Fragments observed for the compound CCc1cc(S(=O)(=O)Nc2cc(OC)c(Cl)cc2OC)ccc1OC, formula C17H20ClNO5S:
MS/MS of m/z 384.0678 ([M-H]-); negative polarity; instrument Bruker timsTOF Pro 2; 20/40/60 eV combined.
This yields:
120.056	3
136.053	2
160.053	6
184.053	5
195.069	5
199.043	3
233.001	12
239.058	3
248.025	23
354.022	100
369.045	16
384.068	99
Ion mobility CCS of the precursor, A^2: 189.4
